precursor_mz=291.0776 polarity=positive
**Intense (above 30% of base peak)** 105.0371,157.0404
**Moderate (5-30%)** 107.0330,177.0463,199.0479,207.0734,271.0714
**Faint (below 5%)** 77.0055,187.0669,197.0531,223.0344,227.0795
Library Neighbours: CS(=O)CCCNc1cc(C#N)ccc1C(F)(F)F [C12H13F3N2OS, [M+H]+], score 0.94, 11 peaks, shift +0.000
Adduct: [M+H]+
Candidate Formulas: C12H13F3N2OS (+0.9 ppm), C16H15ClO3 (-2.2 ppm), C13H14F3O2P (+6.8 ppm), C8H13F3N2O6 (-7.7 ppm); 54 CHNOPSFCl formulas within 10 ppm
Formula: C12H13F3N2OS
Smiles: CS(=O)CCCNc1ccc(C(F)(F)F)c(C#N)c1
Instrument: Bruker timsTOF Pro 2
Collision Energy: 20 eV
Ccs: 160.1
